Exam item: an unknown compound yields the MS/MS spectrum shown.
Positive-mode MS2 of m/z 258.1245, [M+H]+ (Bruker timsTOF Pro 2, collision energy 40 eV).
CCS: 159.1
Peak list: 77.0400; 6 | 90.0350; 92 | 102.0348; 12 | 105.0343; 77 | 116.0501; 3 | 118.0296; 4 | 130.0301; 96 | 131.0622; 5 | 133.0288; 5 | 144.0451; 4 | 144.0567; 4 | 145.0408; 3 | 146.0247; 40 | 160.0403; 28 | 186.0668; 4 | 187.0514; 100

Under [M+H]+, neutral M equals 258.1245 - 1.0073 = 257.1172 Da.
At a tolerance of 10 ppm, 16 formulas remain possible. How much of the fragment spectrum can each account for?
C7H15N9S +0.4 ppm, 56%
C6H17ClFN7O +2.0 ppm, 73%
C14H15N3O2 +3.1 ppm, 98%
C9H16ClN7 +6.4 ppm, 93%
C7H12FN9O +9.1 ppm, 65%
Fragment-based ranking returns C14H15N3O2; error = +3.1 ppm, RDBE = 9.
Going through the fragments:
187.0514 C10H7N2O2+, loss of C4H9N
130.0301 C8H4NO+, loss of C6H12N2O
105.0343 C7H5O+, loss of C7H11N3O; benzoyl
102.0348 C7H4N+, loss of C7H12N2O2
90.0350 C6H4N+, loss of C8H12N2O2
Substructure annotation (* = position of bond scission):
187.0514 *C(=O)c1ccccc1-c1nnc(C)o1
130.0301 *CNC(=O)c1ccccc1*
105.0343 *C(=O)c1ccccc1*
Conclusion: N-(cyclopropylmethyl)-2-(5-methyl-1,3,4-oxadiazol-2-yl)benzamide, C14H15N3O2, Cc1nnc(-c2ccccc2C(=O)NCC2CC2)o1.
